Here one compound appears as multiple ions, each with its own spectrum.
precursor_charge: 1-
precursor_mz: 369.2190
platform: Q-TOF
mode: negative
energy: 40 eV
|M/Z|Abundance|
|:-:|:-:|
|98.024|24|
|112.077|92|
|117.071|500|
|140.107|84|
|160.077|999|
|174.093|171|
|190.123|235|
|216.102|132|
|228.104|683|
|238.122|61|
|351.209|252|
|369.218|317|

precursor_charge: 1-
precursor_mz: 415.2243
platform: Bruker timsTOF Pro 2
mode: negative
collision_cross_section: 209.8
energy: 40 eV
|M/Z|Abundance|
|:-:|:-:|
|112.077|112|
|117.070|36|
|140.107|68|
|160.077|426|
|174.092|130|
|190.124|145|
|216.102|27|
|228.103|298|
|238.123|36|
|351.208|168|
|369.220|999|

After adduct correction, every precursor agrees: 370.2263 from 369.2190 as [M-H]-; 370.2261 from 415.2243 as [M+HCOO]-.
Assigned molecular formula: C22H30N2O3. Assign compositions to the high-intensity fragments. from the [M-H]- precursor, 351.209 C22H27N2O2-; 228.104 C14H14NO2-; 190.123 C12H16NO-; 160.077 C10H10NO-; 117.071 C9H9-. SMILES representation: C=CC(C)(C)C(=O)N1CCC(O)(CNC(=O)c2cccc3c2CCC3)CC1. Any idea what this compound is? N-{[1-(2,2-dimethylbut-3-enoyl)-4-hydroxypiperidin-4-yl]methyl}-2,3-dihydro-1H-indene-4-carboxamide.
